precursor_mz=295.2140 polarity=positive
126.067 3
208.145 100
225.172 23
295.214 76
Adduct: [M+H]+
Neutral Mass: 294.2056
Formula: C15H26N4O2
Fragments: 225.172 C11H21N4O+, 208.145 C11H18N3O+, 126.067 C5H8N3O+
Smiles: CC(C)C(=O)NC1CCCCC1Cc1nn(C)c(=O)n1C
Instrument: Bruker timsTOF Pro 2
Collision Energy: 20 eV
Ccs: 172.8
